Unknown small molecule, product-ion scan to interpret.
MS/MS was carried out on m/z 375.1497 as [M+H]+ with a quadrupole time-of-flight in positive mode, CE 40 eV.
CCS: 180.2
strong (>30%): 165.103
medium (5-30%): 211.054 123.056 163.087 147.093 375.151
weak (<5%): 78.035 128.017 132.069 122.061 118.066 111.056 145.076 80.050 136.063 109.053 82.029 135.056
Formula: C18H22N4O3S
Smiles: n1ccccc1S(=O)(=O)N1CCC(Oc2cccnc2N2CCCC2)C1
